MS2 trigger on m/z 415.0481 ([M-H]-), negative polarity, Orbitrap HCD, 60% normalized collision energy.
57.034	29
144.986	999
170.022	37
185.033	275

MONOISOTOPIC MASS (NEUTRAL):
416.0551
Deduce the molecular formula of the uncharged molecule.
C18H13ClF4N2O3
Can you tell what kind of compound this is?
Benzene and substituted derivatives / Trifluoromethylbenzenes
Suggested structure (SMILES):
CC(O)(COc1ccc(Cl)c(F)c1)C(=O)Nc1ccc(C#N)c(C(F)(F)F)c1
What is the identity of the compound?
S-23
